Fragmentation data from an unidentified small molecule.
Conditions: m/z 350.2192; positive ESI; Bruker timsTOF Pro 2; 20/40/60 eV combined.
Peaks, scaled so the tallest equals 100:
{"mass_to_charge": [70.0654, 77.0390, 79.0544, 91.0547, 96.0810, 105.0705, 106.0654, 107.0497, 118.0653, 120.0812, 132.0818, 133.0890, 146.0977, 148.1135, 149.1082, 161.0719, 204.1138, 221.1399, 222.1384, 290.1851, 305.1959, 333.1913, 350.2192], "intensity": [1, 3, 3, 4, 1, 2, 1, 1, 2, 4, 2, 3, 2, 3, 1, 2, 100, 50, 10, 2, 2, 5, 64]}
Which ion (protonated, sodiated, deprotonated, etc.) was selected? [M+H]+. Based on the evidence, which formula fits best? C17H27N5O3. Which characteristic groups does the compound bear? amide; tertiary amine; piperidine; pyrazole. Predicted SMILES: CC(C(=O)NCC1CCCO1)N1CCCC(c2cc(C(N)=O)[nH]n2)C1.
